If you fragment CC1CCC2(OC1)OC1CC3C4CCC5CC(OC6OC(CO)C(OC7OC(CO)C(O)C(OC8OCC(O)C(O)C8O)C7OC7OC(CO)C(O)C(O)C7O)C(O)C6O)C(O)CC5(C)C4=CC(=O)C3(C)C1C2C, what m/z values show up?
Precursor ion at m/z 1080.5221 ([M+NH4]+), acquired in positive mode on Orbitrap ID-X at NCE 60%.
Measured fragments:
69.0333:469[C4H5O+] 69.0697:409[C5H9+] 73.0282:400[C3H5O2+] 85.0281:999[C4H5O2+] 91.0539:372 95.0852:346[C7H11+] 97.0282:631[C5H5O2+] 105.0694:428[C8H9+]
